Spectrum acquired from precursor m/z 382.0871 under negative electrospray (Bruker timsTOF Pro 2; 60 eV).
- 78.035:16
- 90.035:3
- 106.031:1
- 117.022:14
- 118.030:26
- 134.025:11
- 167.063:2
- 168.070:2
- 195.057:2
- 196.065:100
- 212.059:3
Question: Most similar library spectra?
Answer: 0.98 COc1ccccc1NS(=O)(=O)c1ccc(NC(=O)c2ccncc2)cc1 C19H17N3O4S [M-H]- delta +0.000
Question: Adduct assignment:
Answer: [M-H]-
Question: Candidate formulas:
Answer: C9H21ClF3N7S2 (+0.9 ppm), C19H17N3O4S (+1.0 ppm), C11H21F4N3O3S2 (-4.4 ppm), C16H18F5NO2S (-9.0 ppm); 146 CHNOPSFCl formulas within 10 ppm
Question: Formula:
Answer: C19H17N3O4S
Question: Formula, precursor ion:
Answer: C19H16N3O4S-
Question: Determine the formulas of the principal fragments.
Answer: 118.030 C7H4NO-; 117.022 C7H3NO-; 78.035 C5H4N-
Question: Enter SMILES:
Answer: c1cc(NC(=O)c2ccncc2)ccc1S(=O)(=O)Nc1cccc(OC)c1
